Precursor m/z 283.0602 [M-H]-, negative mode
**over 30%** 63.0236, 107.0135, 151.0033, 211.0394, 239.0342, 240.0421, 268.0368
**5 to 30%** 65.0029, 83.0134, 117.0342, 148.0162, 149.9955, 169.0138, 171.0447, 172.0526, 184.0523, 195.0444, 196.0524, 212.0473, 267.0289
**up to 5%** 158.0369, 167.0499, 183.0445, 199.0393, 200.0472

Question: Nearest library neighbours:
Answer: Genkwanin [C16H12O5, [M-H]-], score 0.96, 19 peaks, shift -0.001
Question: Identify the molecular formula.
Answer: C16H12O5
Question: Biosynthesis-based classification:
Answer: Shikimates and Phenylpropanoids / Flavonoids / Flavones
Question: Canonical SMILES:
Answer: COc1ccc(-c2cc(=O)c3c(O)cc(O)cc3o2)cc1
Question: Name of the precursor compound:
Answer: acacetin
Question: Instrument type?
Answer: Orbitrap ID-X
Question: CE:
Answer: NCE 60
